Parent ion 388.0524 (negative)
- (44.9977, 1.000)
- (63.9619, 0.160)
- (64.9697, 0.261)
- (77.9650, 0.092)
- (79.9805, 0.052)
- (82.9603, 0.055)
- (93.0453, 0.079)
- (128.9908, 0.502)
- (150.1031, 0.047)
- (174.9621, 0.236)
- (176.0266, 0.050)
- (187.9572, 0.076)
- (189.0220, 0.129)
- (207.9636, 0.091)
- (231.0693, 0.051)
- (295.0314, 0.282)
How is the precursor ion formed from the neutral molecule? [M+HCOO]-. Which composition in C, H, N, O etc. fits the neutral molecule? C14H15ClFN3O2S. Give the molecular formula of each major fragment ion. 295.0314 C13H12ClN2O2S-; 128.9908 C6H3ClF-; 64.9697 HO2S-. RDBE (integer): 8. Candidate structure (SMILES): O=S(=O)(c1cc(Cl)ccc1F)N1CCCC(c2ncc[nH]2)C1. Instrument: Orbitrap ID-X. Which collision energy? NCE 60%.
